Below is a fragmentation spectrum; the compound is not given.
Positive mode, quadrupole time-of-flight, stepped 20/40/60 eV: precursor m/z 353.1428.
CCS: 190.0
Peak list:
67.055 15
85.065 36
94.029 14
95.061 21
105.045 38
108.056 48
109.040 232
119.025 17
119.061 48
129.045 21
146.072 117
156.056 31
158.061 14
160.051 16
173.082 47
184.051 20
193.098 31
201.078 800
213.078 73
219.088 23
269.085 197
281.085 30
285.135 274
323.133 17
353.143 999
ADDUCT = [M+H]+
FRAGMENTS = 285.135 C15H17N4O2+; 269.085 C11H11F2N4O2+; 119.061 C7H7N2+; 109.040 C5H5N2O+; 108.056 C5H6N3+
FORMULA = C16H18F2N4O3
RDBE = 9
NAME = N-[6-(difluoromethoxy)pyridin-3-yl]-5-methyl-1-(oxan-4-yl)-1H-pyrazole-4-carboxamide
SMILES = C(=O)(Nc1ccc(OC(F)F)nc1)c1cnn(C2CCOCC2)c1C
